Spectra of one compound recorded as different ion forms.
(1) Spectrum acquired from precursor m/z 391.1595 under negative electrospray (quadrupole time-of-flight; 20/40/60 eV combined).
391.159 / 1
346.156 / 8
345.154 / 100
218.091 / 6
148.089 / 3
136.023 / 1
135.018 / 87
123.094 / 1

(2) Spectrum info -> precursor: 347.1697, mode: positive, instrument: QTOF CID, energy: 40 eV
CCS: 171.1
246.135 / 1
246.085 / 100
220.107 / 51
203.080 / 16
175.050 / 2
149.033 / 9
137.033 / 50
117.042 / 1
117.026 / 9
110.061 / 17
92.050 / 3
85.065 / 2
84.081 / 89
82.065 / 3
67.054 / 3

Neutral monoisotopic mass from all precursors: 346.1613 from 391.1595 as [M+HCOO]-; 346.1624 from 347.1697 as [M+H]+.
FORMULA: C15H21F3N4O2
FRAGMENTS: from the [M+HCOO]- precursor, 345.154 C15H20F3N4O2-, 218.091 C9H11F3N3-, 135.018 C4H2F3N2-
SMILES: O1CCC(NC(=O)N2CCC(n3ccc(C(F)(F)F)n3)CC2)CC1
